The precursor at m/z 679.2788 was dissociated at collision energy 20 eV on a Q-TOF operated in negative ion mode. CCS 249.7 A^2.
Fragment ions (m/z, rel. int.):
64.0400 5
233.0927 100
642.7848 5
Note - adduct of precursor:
[2M-H]-
exact_mass_neutral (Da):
340.1423
Which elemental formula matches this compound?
C19H20N2O4
MS2 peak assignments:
233.0927 C12H13N2O3-
Functional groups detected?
amide, lactam, phenol, benzene ring
Structure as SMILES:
CC1Oc2ccccc2N(CC(=O)N(C)Cc2ccc(O)cc2)C1=O
